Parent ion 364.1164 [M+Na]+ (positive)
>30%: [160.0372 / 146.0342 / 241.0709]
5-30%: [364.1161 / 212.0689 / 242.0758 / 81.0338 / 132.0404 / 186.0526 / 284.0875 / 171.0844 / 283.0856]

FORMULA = C19H19NO5
SMILES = O=C(COc1ccccc1OC)N(Cc1ccco1)Cc1ccco1
NAME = N,N-bis[(furan-2-yl)methyl]-2-(2-methoxyphenoxy)acetamide
INSTRUMENT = Bruker timsTOF Pro 2
COLLISION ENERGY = 40 eV
CCS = 188.8
